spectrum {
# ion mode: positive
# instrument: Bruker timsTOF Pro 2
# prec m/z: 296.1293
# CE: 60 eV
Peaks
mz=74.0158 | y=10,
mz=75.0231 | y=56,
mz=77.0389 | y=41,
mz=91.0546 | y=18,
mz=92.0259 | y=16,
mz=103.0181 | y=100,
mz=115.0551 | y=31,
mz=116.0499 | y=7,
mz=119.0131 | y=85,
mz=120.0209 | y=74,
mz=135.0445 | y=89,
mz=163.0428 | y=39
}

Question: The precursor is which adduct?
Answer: [M+H]+
Question: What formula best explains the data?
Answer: C18H17NO3
Question: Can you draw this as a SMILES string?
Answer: COC(=O)c1ccc(C(=O)N2CCc3ccccc3C2)cc1
Question: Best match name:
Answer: methyl 4-(1,2,3,4-tetrahydroisoquinoline-2-carbonyl)benzoate
